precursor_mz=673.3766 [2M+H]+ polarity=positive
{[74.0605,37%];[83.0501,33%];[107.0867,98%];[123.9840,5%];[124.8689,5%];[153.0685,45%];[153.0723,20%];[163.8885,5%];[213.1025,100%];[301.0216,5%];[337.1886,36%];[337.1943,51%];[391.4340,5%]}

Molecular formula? C18H25FN2O3
Candidate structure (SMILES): COc1cc(C(C)NC(=O)NC2CCOC(C3CC3)C2)ccc1F
Instrument: Bruker timsTOF Pro 2
Energy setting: 40 eV
Collision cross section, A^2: 267.0
